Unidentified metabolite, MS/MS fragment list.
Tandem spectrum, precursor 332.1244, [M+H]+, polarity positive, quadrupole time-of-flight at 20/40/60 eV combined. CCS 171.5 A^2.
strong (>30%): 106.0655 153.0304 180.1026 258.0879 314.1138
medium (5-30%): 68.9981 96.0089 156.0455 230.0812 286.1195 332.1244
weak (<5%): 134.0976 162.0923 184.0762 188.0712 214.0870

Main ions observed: 314.1138 C16H16N3O4+, 286.1195 C15H16N3O3+, 258.0879 C13H12N3O3+, 180.1026 C10H14NO2+, 153.0304 C6H5N2O3+, 106.0655 C7H8N+, 96.0089 C4H2NO2+, 68.9981 C3HO2+
Which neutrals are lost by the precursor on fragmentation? H2O (water) to 314.1138; CH2O2 (formic acid (or H2O + CO)) to 286.1195
Neutral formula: C16H17N3O5
Does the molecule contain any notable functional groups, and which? carboxylic acid; amide; benzene ring; pyrimidine
Proposed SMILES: c1cc(CC(C)C(=O)O)ccc1NC(=O)c1c[nH]c(=O)n(C)c1=O
